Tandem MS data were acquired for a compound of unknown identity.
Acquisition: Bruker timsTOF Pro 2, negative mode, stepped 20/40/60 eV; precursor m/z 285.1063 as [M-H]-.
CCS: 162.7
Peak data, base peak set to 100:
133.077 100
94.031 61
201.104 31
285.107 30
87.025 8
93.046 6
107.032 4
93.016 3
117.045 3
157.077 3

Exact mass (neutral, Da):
286.1129
Which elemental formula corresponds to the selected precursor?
C13H15F2N2O3-
Propose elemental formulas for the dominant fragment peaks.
201.104 C12H13N2O-; 133.077 C8H9N2-; 107.032 C4H5F2O-; 93.046 C5H5N2-; 87.025 C4H4FO-
Annotation, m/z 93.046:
C5H5N2-
Lost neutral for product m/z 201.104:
CH2F2O2
Which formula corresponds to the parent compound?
C13H16F2N2O3
Hydrogen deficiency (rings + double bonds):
6
Contained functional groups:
carboxylic acid, aniline nitrogen, pyridine, morpholine
Translate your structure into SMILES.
C1N(c2ncccc2C(=O)O)CC(C)OC1(C)C(F)F
